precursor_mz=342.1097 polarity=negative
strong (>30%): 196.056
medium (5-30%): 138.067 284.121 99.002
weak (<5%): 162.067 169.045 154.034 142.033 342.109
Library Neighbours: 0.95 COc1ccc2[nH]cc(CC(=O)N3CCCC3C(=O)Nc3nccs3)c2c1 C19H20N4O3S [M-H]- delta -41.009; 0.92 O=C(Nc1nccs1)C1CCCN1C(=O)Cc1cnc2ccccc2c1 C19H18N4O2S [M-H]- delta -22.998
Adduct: [M-H]-
Neutral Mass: 343.1166
Formula: C15H19F2N3O2S
Fragments: 196.056 C8H10N3OS-; 99.002 C3H3N2S-
Smiles: c1cnc(NC(=O)C2CCCN2C(=O)C2CCC(F)(F)CC2)s1
Name: 1-(4,4-difluorocyclohexanecarbonyl)-N-(1,3-thiazol-2-yl)pyrrolidine-2-carboxamide
Instrument: Bruker timsTOF Pro 2
Collision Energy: 40 eV
Ccs: 175.4
